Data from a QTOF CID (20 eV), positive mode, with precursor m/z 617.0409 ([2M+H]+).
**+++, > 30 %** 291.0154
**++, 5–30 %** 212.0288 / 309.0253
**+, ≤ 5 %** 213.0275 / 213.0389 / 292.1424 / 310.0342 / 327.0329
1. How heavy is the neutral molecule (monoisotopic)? 308.0177
2. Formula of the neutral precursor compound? C14H12O4S2
3. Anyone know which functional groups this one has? carboxylic acid; sulfone; benzene ring
4. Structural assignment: CS(=O)(=O)c1ccc(Sc2ccccc2C(=O)O)cc1
